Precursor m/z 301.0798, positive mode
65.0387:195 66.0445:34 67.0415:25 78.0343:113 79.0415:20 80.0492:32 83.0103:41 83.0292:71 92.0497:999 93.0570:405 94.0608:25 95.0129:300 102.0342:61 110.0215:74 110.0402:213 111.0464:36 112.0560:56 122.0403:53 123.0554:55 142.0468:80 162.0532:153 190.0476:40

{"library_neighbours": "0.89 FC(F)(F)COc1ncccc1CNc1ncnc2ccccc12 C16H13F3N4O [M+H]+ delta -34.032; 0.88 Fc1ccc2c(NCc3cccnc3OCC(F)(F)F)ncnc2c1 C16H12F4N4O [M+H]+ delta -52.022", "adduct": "[M+H]+", "candidate_formulas": "C13H11F3N2O3 (+1.2 ppm), C8H12ClF3N6O (+4.0 ppm), C11H16F3O4P (-4.4 ppm), C13H14F2N2O2S (-6.3 ppm), C8H14F2N4O4S (+7.1 ppm); 54 CHNOPSFCl formulas within 10 ppm", "formula": "C13H11F3N2O3", "smiles": "c1ccc(CNC(=O)c2ccoc2)c(OCC(F)(F)F)n1", "instrument": "Bruker timsTOF Pro 2", "collision_energy": "60 eV", "ccs": "159.2"}
